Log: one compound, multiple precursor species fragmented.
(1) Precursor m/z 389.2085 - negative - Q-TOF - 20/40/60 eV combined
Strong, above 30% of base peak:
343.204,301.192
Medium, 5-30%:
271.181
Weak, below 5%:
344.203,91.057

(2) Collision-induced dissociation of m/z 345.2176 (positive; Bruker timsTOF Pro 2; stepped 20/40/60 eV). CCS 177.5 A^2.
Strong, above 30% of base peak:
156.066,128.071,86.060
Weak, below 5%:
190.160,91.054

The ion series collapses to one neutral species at 344.2103 from 389.2085 as [M+HCOO]-; 344.2103 from 345.2176 as [M+H]+.
Question: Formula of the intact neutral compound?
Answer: C20H28N2O3
Question: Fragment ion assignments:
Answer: from the [M+H]+ precursor, 156.066 C7H10NO3+; 128.071 C6H10NO2+; 86.060 C4H8NO+
Question: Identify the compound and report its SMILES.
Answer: CC(=O)N1CCOCC1C(=O)NCC1(Cc2ccccc2)CCCC1
Question: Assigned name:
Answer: 4-acetyl-N-[(1-benzylcyclopentyl)methyl]morpholine-3-carboxamide
